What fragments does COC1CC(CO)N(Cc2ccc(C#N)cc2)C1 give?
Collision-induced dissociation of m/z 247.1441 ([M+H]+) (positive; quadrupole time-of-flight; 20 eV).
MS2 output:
99.0680 21 C5H9NO+
114.0915 31 C6H12NO+
116.0499 523 C8H6N+
171.0918 25 C11H11N2+
197.1077 87 C13H13N2+
215.1182 563 C13H15N2O+
229.1346 199 C14H17N2O+
247.1449 999 C14H19N2O2+
CCS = 159.9
